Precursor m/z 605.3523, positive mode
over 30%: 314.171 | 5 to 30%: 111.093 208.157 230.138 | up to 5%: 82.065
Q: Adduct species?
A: [2M+Na]+
Q: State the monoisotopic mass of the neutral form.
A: 291.1808
Q: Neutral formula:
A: C13H21N7O
Q: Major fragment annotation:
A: 314.171 C13H21N7NaO+, 230.138 C10H17N5Na+, 208.157 C10H18N5+, 111.093 C6H11N2+
Q: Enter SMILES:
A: CCCCn1nnnc1CN1CCCC1c1noc(C)n1
Q: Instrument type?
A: Bruker timsTOF Pro 2
Q: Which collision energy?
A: 20/40/60 eV combined
Q: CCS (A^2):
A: 238.8
